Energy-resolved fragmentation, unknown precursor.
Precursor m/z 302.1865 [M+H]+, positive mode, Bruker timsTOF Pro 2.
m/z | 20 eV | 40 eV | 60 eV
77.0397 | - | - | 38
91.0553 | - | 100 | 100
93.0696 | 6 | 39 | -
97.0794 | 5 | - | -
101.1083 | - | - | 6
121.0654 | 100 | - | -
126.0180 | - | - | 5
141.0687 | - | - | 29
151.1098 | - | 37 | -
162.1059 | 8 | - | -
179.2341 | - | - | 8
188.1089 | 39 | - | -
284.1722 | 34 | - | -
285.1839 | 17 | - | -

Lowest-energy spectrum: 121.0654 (C8H9O+) on top. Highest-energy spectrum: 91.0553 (C7H7+) on top.
FRAGMENTS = 285.1839 C17H23N3O+; 188.1089 C12H14NO+; 141.0687 C11H9+; 121.0654 C8H9O+; 93.0696 C7H9+; 91.0553 C7H7+; 77.0397 C6H5+
FORMULA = C17H23N3O2
SMILES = Cc1c(C2OCCC2NCc2ccc(CO)cc2)cnn1C
